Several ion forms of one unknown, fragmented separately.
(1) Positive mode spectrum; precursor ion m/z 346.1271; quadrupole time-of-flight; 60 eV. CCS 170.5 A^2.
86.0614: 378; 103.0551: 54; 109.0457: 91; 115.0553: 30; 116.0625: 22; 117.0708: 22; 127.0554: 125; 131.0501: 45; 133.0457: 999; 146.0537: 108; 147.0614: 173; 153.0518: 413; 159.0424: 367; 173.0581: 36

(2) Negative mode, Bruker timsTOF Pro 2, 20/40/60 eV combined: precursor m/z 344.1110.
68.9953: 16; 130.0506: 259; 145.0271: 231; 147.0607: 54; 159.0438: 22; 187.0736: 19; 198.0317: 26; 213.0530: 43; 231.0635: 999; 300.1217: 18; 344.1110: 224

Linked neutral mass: 345.1198 from 346.1271 as [M+H]+; 345.1183 from 344.1110 as [M-H]-
1. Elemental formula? C16H18F3NO4
2. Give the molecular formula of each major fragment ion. from the [M+H]+ precursor, 173.0581 C9H8F3+; 159.0424 C8H6F3+; 86.0614 C4H8NO+
3. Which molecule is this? 4-{3-[2-(trifluoromethyl)phenyl]butanoyl}morpholine-3-carboxylic acid
4. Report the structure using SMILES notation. CC(CC(=O)N1CCOCC1C(=O)O)c1ccccc1C(F)(F)F
